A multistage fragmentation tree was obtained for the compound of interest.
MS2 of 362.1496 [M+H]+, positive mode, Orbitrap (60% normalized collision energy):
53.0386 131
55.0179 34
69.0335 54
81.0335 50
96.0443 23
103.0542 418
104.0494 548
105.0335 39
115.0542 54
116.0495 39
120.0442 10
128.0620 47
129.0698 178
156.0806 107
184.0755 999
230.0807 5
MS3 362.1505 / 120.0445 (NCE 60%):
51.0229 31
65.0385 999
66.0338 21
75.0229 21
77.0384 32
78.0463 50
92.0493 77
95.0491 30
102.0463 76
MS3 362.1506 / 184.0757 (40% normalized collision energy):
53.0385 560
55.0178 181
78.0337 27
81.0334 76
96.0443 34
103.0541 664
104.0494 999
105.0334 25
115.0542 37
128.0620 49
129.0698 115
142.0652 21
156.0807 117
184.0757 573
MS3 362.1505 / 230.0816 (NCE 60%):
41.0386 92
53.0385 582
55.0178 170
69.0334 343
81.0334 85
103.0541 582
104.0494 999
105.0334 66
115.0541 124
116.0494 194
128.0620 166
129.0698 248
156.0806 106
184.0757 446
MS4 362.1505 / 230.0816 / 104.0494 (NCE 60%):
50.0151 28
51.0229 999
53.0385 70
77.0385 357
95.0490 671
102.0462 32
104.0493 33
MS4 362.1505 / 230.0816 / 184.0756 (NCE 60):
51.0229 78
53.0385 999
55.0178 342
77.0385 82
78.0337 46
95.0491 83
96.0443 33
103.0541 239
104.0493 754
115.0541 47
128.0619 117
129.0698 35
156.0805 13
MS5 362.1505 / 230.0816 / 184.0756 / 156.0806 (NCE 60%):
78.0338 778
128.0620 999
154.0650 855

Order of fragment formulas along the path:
C21H20N3O3+, minus C14H14N2O2 gives C7H6NO+
C21H20N3O3+, minus C9H10N2O2 gives C12H10NO+
formula	C21H19N3O3
smiles	CNC(=O)c1cccc(NC(=O)c2nc(-c3ccccc3)oc2C2CC2)c1
